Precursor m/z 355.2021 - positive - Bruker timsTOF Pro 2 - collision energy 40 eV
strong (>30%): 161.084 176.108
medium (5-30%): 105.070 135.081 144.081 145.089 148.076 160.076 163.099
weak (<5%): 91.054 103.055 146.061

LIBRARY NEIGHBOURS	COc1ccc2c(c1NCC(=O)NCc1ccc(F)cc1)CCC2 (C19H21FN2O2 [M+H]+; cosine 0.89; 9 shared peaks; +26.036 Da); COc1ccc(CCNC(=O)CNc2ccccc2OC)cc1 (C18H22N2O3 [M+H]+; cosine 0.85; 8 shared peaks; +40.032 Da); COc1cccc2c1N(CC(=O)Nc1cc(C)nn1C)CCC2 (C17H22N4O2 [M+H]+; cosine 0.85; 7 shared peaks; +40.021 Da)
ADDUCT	[M+H]+
FORMULA	C21H26N2O3
GROUPS	amide; methoxy; aniline nitrogen; benzene ring
NAME	2-[(5-methoxy-2,3-dihydro-1H-inden-4-yl)amino]-N-{[4-(methoxymethyl)phenyl]methyl}acetamide
SMILES	COCc1ccc(CNC(=O)CNc2c(OC)ccc3c2CCC3)cc1
